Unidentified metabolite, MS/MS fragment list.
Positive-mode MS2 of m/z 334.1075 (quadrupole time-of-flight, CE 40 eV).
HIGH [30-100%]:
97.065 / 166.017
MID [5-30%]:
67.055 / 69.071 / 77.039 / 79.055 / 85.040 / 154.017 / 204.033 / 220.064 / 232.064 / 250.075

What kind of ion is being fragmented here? [M+H]+
Calc. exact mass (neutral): 333.0993
Best-matching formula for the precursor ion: C15H17ClN5O2+
List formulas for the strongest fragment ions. 166.017 C7H5ClN3+; 154.017 C6H5ClN3+; 97.065 C6H9O+
What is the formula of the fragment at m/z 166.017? C7H5ClN3+
Neutral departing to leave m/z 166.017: C8H12N2O2
What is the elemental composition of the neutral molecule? C15H16ClN5O2
rdbe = 10
Please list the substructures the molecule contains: aniline nitrogen; nitrile; pyridine; aryl chloride
Proposed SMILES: Cc1noc(C(Nc2ncc(C#N)cc2Cl)C2CCOCC2)n1
